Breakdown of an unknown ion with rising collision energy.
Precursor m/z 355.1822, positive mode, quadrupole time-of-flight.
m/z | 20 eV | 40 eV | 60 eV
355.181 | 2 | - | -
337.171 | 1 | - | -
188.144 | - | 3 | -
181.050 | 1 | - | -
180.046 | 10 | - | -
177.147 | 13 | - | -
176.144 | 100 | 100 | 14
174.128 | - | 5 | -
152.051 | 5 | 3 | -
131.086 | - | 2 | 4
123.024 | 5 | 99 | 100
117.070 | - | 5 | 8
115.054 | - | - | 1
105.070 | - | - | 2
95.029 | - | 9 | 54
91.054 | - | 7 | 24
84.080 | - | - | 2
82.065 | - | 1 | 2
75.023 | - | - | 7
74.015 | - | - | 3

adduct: [M+H]+
fragments: 123.024 C7H4FO+, 95.029 C6H4F+, 91.054 C7H7+
formula: C21H23FN2O2
smiles: O=C(NCC(=O)N1CCC(Cc2ccccc2)CC1)c1ccc(F)cc1
name: N-[2-(4-benzylpiperidin-1-yl)-2-oxoethyl]-4-fluorobenzamide
